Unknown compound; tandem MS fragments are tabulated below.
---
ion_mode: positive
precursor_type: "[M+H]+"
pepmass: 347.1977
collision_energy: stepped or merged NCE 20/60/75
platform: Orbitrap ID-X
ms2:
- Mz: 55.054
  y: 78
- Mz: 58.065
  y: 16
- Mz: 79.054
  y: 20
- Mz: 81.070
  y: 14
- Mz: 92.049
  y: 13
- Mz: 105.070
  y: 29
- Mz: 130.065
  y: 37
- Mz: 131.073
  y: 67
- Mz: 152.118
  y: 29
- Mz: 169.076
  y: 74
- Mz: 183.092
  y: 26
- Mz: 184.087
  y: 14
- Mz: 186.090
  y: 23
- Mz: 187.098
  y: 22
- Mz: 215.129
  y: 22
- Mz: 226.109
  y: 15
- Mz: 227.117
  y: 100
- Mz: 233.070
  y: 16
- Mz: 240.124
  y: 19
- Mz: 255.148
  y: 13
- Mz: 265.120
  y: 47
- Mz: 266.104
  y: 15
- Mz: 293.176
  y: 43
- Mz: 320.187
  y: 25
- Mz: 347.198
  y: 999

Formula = C20H22N6
Groups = benzene ring; pyrazole; pyrimidine
Smiles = Cc1ccc(C)c(-n2ncc3c2ncn2nc(C4CCCCC4)nc32)c1
